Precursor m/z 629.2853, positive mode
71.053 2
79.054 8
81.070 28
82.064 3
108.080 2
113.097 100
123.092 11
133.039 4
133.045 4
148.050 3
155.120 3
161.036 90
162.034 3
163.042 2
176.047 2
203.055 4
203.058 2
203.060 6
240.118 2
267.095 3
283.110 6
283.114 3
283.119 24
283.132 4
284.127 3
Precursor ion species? [2M+H]+
Empirical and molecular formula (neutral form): C16H18N4O3
Give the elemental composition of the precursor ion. C32H37N8O6+
Formula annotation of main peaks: 283.119 C15H15N4O2+; 133.039 C7H5N2O+; 123.092 C7H11N2+; 113.097 C7H13O+; 81.070 C6H9+; 79.054 C6H7+
Proposed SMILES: COC1(c2noc(-c3cccc4[nH]c(=O)[nH]c34)n2)CCCCC1
MS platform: Bruker timsTOF Pro 2
CE: 60 eV
CCS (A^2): 250.0
